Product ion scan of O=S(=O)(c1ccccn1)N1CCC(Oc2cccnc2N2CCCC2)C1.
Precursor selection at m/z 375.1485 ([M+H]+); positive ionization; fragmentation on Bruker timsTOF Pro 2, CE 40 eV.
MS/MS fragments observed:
• 78.0346, 3
• 123.0561, 15
• 128.0170, 3
• 132.0690, 2
• 147.0925, 10
• 163.0873, 13
• 165.1031, 100
• 211.0541, 19
• 375.1508, 9
CCS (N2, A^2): 180.2
